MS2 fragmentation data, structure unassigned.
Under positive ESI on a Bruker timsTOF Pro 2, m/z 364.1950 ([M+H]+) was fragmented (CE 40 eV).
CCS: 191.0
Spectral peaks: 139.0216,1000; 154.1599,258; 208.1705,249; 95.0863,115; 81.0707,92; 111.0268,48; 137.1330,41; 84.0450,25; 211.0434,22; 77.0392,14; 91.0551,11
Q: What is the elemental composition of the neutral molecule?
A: C20H29NO3S
Q: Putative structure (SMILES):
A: Cc1ccc(S(=O)(=O)CCC(=O)N2CCCC2C2CCCCC2)cc1
